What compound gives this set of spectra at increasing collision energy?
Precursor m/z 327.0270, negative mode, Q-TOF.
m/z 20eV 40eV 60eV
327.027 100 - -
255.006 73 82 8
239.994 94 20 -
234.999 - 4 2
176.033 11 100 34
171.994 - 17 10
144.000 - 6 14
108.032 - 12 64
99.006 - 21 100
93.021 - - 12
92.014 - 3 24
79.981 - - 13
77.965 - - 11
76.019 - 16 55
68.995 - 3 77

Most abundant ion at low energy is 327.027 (C10H10F3N2O5S-); at high energy it is 99.006 (C2H2F3O-).
1. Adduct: [M-H]-
2. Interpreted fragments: 255.006 C7H6F3N2O3S-; 239.994 C7H5F3NO3S-; 176.033 C7H5F3NO-; 171.994 C5H4N2O3S-; 144.000 C4H4N2O2S-; 99.006 C2H2F3O-; 92.014 C5H2NO-; 79.981 H2NO2S-
3. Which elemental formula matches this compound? C10H11F3N2O5S
4. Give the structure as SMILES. CC(NS(=O)(=O)c1ccc(OCC(F)(F)F)nc1)C(=O)O
